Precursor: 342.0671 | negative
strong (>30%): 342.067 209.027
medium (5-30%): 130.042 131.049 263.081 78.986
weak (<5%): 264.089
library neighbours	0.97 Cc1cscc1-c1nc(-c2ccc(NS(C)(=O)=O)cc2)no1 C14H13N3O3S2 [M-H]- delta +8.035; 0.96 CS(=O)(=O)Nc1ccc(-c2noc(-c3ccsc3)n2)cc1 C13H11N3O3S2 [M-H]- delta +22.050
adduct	[M-H]-
candidate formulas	C15H13N5O3S (+1.4 ppm), C14H15ClFN3O4 (+2.5 ppm), C11H15ClN7O2P (+8.9 ppm); 94 CHNOPSFCl formulas within 10 ppm
formula	C15H13N5O3S
precursor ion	C15H12N5O3S-
fragments	263.081 C14H9N5O-; 130.042 C7H4N3-; 78.986 CH3O2S-
smiles	Cn1cc(C#N)cc1-c1nc(-c2ccc(NS(C)(=O)=O)cc2)no1
instrument	Bruker timsTOF Pro 2
collision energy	stepped 20/40/60 eV
ccs	187.8
